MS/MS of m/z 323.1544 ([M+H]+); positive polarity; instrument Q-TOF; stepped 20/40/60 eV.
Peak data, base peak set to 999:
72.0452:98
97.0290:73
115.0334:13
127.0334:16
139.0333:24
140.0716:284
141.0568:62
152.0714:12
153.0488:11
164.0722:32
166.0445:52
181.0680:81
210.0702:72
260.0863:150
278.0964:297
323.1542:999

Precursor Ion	C15H23N4O2S+
Formula	C15H22N4O2S
Rdbe	7
Smiles	O=C(N1CCN(c2ncc(C)s2)CC1)C1(C(=O)N(C)C)CC1
